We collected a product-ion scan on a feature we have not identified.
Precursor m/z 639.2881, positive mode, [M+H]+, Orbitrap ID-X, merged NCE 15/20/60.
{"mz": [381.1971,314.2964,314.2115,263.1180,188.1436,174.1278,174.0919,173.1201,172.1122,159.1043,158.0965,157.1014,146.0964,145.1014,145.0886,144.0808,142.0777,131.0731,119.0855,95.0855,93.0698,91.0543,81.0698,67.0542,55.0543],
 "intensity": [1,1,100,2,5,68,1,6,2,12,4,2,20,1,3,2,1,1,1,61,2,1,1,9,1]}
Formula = C31H36F6N6O2
Name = Evacetrapib
Smiles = Cc1cc(C)c2c(c1)C(N(Cc1cc(C(F)(F)F)cc(C(F)(F)F)c1)c1nnn(C)n1)CCCN2CC1CCC(C(=O)O)CC1
